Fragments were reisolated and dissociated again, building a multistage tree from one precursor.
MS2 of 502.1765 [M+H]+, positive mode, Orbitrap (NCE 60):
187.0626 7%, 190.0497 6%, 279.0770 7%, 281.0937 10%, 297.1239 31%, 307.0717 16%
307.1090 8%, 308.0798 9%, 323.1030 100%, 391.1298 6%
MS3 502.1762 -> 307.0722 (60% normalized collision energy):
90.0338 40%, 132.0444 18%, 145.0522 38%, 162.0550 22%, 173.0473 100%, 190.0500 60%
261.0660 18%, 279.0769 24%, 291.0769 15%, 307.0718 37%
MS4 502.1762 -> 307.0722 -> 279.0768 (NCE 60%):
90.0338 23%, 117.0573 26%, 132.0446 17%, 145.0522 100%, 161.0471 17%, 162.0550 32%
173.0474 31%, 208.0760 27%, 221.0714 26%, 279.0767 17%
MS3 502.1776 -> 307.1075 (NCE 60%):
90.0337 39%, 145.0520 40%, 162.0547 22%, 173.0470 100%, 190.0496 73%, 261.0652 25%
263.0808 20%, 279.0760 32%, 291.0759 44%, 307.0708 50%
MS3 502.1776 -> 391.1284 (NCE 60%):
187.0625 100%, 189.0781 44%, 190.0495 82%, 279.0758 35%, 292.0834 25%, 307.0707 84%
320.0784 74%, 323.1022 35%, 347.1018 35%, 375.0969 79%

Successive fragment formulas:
C28H25FN3O5+ -(C10H10FNO2)-> C18H15N2O3+
C28H25FN3O5+ -(C6H6FN)-> C22H19N2O5+
1. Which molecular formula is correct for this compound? C28H24FN3O5
2. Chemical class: Organic oxygen compounds > Organooxygen compounds > Ethers
3. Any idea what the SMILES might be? COc1cc2nccc(Oc3ccc(NC(=O)C4(C(=O)Nc5ccc(F)cc5)CC4)cc3)c2cc1OC
4. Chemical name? Cabozantinib
